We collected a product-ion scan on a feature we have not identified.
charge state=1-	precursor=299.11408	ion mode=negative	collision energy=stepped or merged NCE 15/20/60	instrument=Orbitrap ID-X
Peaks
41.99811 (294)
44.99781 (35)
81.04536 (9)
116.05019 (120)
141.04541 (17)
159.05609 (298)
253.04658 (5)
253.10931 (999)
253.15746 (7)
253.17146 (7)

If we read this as [M+HCOO]-, the neutral should be 299.11408 - 44.9982 = 254.1159 Da.
For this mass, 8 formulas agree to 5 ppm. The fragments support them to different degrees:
C14H22S2 -1.6 ppm, 58%
C7H11FN10 +2.6 ppm, 43%
C10H19FO6 -2.7 ppm, 58%
C14H14N4O -3.5 ppm, 99%
C6H16ClFN8 -4.6 ppm, 98%
C14H14N4O explains the most fragment signal, so it is taken as the formula (-3.5 ppm, 10 rings plus double bonds).
Key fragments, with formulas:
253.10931 C14H13N4O-, loss of formic acid from the adduct (CH2O2)
159.05609 C9H7N2O-, loss of C6H8N2O2
116.05019 C8H6N-, loss of C7H9N3O3
41.99811 CNO-, loss of C14H15N3O2; cyanate
Assigned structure Cc1cc(CNC(=O)c2cc3ccccc3[nH]2)n[nH]1; molecular formula C14H14N4O.
